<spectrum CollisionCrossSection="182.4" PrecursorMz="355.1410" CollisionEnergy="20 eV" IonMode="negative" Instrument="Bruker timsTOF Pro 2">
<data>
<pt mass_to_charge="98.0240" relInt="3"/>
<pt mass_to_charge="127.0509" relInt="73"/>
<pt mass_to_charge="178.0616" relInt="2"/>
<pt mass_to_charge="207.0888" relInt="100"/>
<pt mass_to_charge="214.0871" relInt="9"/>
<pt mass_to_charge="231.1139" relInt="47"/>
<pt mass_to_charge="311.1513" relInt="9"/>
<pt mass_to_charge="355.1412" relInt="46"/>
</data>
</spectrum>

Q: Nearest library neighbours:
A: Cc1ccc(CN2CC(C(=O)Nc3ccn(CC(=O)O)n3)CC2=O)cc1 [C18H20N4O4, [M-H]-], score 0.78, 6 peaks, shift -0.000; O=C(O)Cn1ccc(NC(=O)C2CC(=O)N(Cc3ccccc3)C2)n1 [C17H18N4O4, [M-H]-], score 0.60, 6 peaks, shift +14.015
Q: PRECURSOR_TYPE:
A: [M-H]-
Q: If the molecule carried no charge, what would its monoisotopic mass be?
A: 356.1485
Q: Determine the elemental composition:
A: C18H20N4O4
Q: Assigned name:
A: 2-{3-[5-oxo-1-(2-phenylethyl)pyrrolidine-3-amido]-1H-pyrazol-1-yl}acetic acid
Q: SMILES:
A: O=C(O)Cn1ccc(NC(=O)C2CC(=O)N(CCc3ccccc3)C2)n1
